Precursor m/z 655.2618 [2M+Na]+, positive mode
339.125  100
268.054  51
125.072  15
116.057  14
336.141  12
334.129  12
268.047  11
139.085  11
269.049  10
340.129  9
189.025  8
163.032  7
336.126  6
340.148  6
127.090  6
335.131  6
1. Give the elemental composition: C16H20N4OS
2. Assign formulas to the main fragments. 339.125 C16H20N4NaOS+; 268.054 C14H10N3OS+
3. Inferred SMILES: CC(C)(c1ccccc1)c1nnc(NC(=O)N2CCCC2)s1
4. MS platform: Bruker timsTOF Pro 2
5. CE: 60 eV
6. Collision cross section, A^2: 256.9
